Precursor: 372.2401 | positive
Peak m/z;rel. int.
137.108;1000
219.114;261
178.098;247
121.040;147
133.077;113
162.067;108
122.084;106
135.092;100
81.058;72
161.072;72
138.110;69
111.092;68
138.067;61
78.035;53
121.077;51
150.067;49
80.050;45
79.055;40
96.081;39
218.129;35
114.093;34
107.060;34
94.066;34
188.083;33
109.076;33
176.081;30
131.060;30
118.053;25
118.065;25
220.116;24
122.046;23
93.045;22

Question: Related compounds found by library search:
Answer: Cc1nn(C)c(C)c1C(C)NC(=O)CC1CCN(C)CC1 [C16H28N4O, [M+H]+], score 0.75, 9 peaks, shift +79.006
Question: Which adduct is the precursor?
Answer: [M+H]+
Question: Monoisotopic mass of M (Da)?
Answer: 371.2321
Question: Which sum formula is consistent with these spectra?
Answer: C20H29N5O2
Question: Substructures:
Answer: amide, pyridine, morpholine, pyrazole
Question: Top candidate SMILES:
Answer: Cc1nn(C)c(C)c1C(C)NC(=O)c1ccc(N2CC(C)OC(C)C2)nc1
Question: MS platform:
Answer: Bruker timsTOF Pro 2
Question: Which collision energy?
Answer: 60 eV
Question: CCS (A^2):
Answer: 207.0
